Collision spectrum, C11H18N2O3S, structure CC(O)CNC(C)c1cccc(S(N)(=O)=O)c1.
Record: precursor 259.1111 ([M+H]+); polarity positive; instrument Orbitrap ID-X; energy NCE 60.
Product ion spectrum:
{"peaks": [[41.038, 6], [42.034, 3], [58.065, 57], [63.985, 3], [76.075, 5], [77.038, 10], [78.046, 14], [79.054, 7], [79.980, 55], [91.054, 7], [93.069, 6], [95.049, 27], [103.054, 100], [104.062, 84], [105.069, 39], [106.065, 4], [120.080, 16], [121.064, 18], [131.060, 3], [149.029, 3]]}
